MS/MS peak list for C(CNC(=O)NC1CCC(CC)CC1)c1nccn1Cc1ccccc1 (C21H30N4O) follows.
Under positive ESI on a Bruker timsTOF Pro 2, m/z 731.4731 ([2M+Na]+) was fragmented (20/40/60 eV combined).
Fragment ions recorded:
major	377.2311
moderate	250.0945
minor	224.1167
Collision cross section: 283.5
